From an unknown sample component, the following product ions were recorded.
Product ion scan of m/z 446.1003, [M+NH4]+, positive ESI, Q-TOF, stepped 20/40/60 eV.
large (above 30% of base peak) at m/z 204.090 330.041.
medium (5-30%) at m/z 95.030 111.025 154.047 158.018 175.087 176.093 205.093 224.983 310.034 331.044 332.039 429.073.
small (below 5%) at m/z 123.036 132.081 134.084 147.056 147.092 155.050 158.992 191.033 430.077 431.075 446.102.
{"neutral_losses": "H3N (ammonia from the adduct) to 429.073", "formula": "C18H15F3N2O5S", "rdbe": "11", "smiles": "O=C1CCC(=O)N1Cc1ccc(NS(=O)(=O)c2ccccc2OC(F)(F)F)cc1"}
